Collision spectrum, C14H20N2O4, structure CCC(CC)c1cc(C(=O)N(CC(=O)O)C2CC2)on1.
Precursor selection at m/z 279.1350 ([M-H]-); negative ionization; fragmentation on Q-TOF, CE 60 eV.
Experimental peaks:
[81.0223] 4
[92.0487] 3
[94.0300] 15
[107.0379] 100
[108.0463] 3
[122.0612] 47
[135.0328] 6
[136.0405] 4
